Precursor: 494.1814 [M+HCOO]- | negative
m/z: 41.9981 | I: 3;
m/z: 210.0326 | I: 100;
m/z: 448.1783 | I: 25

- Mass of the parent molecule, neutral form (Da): 449.1830
- Composition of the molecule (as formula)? C21H28ClN5O4
- Fragment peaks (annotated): 210.0326 C10H9ClNO2-
- Are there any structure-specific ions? 41.9981 = cyanate
- Rings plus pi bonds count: 10
- Annotation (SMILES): n1cc(NC(=O)NCC(C)(O)c2cccc(Cl)c2)cn1CC(=O)N1CC(C)OC(C)C1
- Instrument: Orbitrap ID-X
- Collision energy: 20% (normalized)
